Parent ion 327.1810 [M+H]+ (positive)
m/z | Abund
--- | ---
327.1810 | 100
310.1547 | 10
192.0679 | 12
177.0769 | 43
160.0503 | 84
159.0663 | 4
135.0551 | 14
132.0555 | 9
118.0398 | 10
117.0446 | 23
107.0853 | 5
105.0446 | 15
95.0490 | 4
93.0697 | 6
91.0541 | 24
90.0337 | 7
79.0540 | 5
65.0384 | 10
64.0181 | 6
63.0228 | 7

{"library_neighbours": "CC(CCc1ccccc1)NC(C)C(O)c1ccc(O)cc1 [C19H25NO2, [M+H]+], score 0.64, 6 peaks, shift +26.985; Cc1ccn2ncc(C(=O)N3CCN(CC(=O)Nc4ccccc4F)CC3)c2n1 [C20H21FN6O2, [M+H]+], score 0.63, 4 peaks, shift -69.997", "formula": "C18H22N4O2", "fragments": "310.1547 C18H20N3O2+; 177.0769 C8H9N4O+; 160.0503 C8H6N3O+; 117.0446 C7H5N2+; 91.0541 C7H7+", "class": "Organoheterocyclic compounds / Pyrrolopyridines", "name": "Peficitinib", "smiles": "NC(=O)c1cnc2[nH]ccc2c1NC1C2CC3CC1CC(O)(C3)C2", "instrument": "Orbitrap ID-X, MSn scans merged into one pseudo-MS2", "collision_energy": "merged NCE 20/40/60"}
